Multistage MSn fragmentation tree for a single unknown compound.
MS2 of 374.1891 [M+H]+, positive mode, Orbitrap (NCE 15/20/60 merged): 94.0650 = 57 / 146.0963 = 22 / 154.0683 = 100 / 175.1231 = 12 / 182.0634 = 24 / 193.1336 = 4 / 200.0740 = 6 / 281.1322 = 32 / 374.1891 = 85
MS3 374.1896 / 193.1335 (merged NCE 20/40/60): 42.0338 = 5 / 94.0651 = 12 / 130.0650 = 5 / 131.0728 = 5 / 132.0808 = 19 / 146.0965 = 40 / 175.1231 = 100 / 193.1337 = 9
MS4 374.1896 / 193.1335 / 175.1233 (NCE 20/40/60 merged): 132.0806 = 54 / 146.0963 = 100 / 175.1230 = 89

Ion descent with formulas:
C20H28N3O2S+, minus C9H11NOS gives C11H17N2O+, minus H2O gives C11H15N2+
{"formula": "C20H27N3O2S", "smiles": "Cc1sc(CC(=O)N2CCC(O)(Cc3ccncc3)CC2)nc1C(C)C"}
